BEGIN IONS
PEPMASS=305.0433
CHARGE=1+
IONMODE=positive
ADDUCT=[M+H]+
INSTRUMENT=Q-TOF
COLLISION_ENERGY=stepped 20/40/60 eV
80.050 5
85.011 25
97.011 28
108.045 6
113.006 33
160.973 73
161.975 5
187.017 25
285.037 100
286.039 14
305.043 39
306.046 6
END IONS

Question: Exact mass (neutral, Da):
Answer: 304.0352
Question: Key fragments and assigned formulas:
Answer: 285.037 C11H13N2O3S2+; 160.973 C5H5O2S2+; 97.011 C5H5S+
Question: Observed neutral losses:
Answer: FH (hydrogen fluoride) to 285.037
Question: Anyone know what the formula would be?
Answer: C11H13FN2O3S2
Question: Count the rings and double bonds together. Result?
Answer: 6
Question: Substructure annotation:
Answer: sulfonamide, thiophene
Question: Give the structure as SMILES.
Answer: Cc1ccsc1S(=O)(=O)Nc1cc(C(C)(C)F)on1
